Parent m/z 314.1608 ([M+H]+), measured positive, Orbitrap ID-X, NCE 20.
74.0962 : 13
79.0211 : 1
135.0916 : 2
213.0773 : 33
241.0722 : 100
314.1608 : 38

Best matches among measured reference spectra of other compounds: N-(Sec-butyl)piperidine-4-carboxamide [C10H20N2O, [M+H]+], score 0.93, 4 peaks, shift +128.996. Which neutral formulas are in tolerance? C16H19N5O2 (-1.1 ppm), C11H20ClN9 (+1.6 ppm), C13H25F2NO3S (+3.8 ppm); 13 CHNOPSFCl formulas within 5 ppm. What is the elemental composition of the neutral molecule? C16H19N5O2. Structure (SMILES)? CCN(CC)C(=O)Cn1c(=O)c2nnc(C)n2c2ccccc21.
